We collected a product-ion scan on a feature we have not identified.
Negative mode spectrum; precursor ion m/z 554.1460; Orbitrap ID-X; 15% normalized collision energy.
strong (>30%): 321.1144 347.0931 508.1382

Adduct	[M+HCOO]-
Neutral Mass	509.1475
Precursor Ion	C27H20F4N5O4-
Fragments	508.1382 C26H18F4N5O2-
Neutral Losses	CH2O2 (formic acid from the adduct) to 508.1382
Formula	C26H19F4N5O2
Rdbe	18
Groups	lactam, urea, benzene ring, imidazole, trifluoromethyl, aryl fluoride
Smiles	Cc1cnc(-c2ccc(-c3ccc(NC(=O)Nc4cccc(C(F)(F)F)c4)cc3F)c3c2C(=O)NC3)[nH]1
